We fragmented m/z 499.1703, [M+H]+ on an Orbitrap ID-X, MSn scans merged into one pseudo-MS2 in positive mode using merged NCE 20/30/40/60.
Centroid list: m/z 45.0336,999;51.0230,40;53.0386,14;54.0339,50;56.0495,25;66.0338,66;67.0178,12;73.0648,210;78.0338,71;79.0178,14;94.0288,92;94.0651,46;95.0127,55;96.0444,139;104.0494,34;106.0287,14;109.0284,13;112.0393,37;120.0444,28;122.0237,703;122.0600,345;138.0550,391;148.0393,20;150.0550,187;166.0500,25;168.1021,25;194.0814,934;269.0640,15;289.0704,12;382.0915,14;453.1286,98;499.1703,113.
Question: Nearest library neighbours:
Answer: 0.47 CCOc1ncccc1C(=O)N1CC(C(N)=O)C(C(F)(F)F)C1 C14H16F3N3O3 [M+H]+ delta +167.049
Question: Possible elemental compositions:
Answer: C24H21F3N6O3 (+0.6 ppm), C30H22N6S (+0.7 ppm), C17H27ClF3N8O2P (-1.0 ppm), C17H33ClF2N2O8S (+3.2 ppm); 216 CHNOPSFCl formulas within 5 ppm
Question: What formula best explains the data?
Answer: C24H21F3N6O3
Question: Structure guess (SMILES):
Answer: CCOCCn1cc(C(=O)Nc2ccc(-n3nc(-c4cccnc4)cc3C(F)(F)F)cn2)ccc1=O
